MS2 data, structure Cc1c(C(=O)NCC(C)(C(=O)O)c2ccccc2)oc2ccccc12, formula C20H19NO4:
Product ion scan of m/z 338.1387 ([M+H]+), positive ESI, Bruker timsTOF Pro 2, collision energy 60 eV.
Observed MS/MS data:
77.039: 19.7 (C6H5+)
102.047: 2.4 (C8H6+)
103.055: 59.9 (C8H7+)
115.055: 7.5 (C9H7+)
131.050: 8.7 (C9H7O+)
159.045: 100.0 (C10H7O2+)
CCS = 178.4
